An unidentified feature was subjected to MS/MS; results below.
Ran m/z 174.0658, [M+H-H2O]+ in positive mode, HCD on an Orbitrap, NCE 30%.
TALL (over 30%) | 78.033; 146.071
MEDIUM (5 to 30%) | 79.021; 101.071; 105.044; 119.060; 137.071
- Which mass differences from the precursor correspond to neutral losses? CO (carbon monoxide) to 146.071
- Based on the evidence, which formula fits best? C9H9N3O2
- Inferred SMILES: Cc1cc(C)n2nc(C(=O)O)cc2n1
- Record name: 5,7-dimethylpyrazolo[1,5-a]pyrimidine-2-carboxylic acid
